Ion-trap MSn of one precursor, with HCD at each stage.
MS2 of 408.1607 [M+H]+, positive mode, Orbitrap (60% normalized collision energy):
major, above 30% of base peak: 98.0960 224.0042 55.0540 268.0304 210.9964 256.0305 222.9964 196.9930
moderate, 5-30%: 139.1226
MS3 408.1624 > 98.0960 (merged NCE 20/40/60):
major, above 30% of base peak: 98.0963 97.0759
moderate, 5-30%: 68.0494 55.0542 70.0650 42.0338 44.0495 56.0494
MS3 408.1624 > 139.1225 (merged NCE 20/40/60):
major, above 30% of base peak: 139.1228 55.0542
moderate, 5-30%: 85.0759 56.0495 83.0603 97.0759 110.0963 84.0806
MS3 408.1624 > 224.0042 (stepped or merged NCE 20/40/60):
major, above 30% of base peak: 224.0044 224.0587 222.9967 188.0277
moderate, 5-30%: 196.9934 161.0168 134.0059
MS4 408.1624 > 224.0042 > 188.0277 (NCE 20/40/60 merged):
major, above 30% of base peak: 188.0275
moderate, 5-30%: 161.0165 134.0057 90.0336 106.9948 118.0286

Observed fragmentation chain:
C19H27ClN5OS+ -(C13H15ClN4OS)-> C6H12N+
C19H27ClN5OS+ -(C11H12ClN3OS)-> C8H15N2+
C19H27ClN5OS+ -(C10H20N2O)-> C9H7ClN3S+ -(ClH)-> C9H6N3S+
formula: C19H26ClN5OS
smiles: Clc1nc(N2CCOCC2)c2sc(CN3CCN(CC4CC4)CC3)cc2n1
